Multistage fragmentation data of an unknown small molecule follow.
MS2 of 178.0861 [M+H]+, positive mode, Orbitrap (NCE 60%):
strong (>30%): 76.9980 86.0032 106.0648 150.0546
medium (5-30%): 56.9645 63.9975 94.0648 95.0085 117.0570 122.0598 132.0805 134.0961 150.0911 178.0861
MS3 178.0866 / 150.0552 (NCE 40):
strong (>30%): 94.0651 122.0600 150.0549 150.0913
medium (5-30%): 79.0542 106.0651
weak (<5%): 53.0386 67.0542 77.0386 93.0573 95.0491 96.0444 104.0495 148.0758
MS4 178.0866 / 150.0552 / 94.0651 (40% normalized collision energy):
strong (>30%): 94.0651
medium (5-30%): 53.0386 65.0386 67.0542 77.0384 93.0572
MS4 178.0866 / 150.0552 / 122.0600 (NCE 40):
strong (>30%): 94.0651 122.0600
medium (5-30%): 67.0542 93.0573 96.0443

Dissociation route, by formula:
C10H12NO2+, minus C2H4 gives C8H8NO2+, minus C2O2 gives C6H8N+
C10H12NO2+, minus C2H4 gives C8H8NO2+, minus CO gives C7H8NO+
- Which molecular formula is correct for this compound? C10H11NO2
- Suggested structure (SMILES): O=C(O)c1ccnc2c1CCCC2
